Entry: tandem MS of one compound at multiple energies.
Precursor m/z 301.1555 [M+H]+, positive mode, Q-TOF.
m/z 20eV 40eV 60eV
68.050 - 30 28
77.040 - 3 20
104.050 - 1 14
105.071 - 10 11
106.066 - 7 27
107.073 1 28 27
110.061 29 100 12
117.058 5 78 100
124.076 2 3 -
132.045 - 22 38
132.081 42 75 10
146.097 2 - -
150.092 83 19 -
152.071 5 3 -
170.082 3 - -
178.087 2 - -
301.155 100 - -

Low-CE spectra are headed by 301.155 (C17H21N2O3+); high-CE spectra are headed by 117.058 (C8H7N+).
fragments	150.092 C9H12NO+; 132.081 C9H10N+; 132.045 C8H6NO+; 117.058 C8H7N+; 110.061 C6H8NO+; 107.073 C7H9N+; 106.066 C7H8N+; 105.071 C8H9+
formula	C17H20N2O3
smiles	Cc1noc(C)c1CCC(=O)N1CCOCc2ccccc21
